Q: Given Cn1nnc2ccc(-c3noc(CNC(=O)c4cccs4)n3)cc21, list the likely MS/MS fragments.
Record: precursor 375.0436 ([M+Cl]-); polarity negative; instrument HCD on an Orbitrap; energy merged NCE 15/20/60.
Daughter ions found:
tall (above 30% of base peak): 339.066 181.007 44.998 41.998
